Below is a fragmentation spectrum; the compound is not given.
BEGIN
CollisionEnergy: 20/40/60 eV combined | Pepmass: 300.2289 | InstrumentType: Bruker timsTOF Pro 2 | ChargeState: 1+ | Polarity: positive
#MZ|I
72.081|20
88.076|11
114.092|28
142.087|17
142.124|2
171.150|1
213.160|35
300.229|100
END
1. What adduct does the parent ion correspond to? [M+H]+
2. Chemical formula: C15H29N3O3
3. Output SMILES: CC(=O)NC(C(=O)NCC(C)(C)N1CCOCC1)C(C)C
